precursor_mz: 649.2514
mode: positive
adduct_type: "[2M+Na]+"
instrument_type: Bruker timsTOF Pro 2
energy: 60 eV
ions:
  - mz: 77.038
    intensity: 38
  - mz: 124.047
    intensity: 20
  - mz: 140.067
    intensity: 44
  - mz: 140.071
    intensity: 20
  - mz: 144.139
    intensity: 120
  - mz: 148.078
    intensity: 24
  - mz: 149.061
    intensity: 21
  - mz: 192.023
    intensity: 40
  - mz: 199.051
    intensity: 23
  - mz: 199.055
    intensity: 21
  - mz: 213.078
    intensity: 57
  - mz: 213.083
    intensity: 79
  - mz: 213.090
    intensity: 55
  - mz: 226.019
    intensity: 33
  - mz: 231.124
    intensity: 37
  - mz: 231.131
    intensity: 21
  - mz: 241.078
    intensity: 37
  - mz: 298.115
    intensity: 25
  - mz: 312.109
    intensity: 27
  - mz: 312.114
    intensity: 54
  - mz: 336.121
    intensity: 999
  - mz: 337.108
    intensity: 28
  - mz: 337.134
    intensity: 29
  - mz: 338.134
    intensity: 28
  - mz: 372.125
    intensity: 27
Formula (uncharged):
C18H19NO4
Which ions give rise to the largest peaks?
336.121 C18H19NNaO4+; 77.038 C6H5+
Deduced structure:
COc1ccc(C)cc1NC(=O)Cc1ccc2c(c1)OCCO2
